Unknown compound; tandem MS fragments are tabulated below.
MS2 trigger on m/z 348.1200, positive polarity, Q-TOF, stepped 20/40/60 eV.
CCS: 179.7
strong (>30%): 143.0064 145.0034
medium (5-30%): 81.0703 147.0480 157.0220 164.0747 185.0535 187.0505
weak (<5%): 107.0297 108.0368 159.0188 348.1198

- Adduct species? [M+H]+
- Determine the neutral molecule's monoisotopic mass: 347.1122
- List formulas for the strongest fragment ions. 185.0535 C10H11ClF+; 164.0747 C6H14NO2S+; 143.0064 C7H5ClF+
- Chemical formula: C16H23ClFNO2S
- What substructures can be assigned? secondary amine; benzene ring; aryl fluoride; aryl chloride
- Predicted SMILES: CC(C)C(NCC1CCS(=O)(=O)CC1)c1ccc(Cl)cc1F
